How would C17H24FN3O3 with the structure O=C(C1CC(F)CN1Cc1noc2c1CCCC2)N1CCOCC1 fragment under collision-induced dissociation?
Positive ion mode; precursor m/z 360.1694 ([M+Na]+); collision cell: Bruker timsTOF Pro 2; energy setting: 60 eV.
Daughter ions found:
Mz: 100.0765 | ab: 100
Mz: 72.0813 | ab: 7
Mz: 102.0718 | ab: 6
CCS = 187.7
